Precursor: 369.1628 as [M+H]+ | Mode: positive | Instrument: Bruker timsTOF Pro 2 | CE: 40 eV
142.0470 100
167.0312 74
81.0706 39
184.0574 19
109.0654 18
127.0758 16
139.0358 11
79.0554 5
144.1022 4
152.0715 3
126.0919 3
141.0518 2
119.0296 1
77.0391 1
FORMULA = C18H22F2N2O4
FRAGMENTS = 167.0312 C9H5F2O+, 142.0470 C7H6F2N+, 81.0706 C6H9+
RDBE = 8
SMILES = CC(=O)NC(CC(=O)NC1CCC(C(=O)O)CC1)c1ccc(F)cc1F
